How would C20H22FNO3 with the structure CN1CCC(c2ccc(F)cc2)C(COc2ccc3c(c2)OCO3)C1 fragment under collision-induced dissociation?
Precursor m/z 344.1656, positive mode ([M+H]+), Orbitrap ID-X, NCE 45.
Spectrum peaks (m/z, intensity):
44.049(10%) [C2H6N+] 58.065(12%) [C3H8N+] 70.065(9%) [C4H8N+] 84.081(100%) [C5H10N+] 109.045(7%) [C7H6F+] 135.060(4%) [C9H8F+] 151.039(13%) [C8H7O3+] 164.087(3%) [C10H11FN+] 181.101(3%) 192.118(8%) [C12H15FN+] 206.134(20%) [C13H17FN+] 344.165(19%) [C20H23FNO3+]
